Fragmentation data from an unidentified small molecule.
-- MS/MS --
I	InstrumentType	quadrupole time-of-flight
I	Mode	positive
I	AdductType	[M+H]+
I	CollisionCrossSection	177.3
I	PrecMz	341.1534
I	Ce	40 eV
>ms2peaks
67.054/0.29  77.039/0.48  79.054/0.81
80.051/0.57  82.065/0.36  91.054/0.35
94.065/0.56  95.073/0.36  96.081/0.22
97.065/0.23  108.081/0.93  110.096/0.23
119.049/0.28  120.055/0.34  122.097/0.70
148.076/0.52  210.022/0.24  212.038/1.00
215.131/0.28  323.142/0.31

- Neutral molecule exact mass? 340.1457
- Signature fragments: 77.039 = phenyl
- Molecular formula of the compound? C16H24N2O4S
- SMILES: CN(C)S(=O)(=O)c1ccc(OCCN2CC3C(CO)C3C2)cc1
